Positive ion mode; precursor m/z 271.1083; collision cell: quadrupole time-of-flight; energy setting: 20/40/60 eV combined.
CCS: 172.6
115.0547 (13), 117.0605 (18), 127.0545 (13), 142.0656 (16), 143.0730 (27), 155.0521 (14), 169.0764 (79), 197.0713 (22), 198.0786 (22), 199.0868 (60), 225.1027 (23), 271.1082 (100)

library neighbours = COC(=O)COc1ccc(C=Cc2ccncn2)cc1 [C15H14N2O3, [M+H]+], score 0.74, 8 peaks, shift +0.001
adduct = [M+H]+
candidate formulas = C10H17F3N2OS (-1.3 ppm), C15H14N2O3 (+2.2 ppm), C11H18F3O2P (+5.1 ppm); 28 CHNOPSFCl formulas within 10 ppm
formula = C15H14N2O3
neutral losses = CH2O2 (formic acid (or H2O + CO)) to 225.1027
name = 2-{3-[2-(pyrimidin-4-yl)ethenyl]phenoxy}propanoic acid
smiles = CC(Oc1cccc(C=Cc2ccncn2)c1)C(=O)O
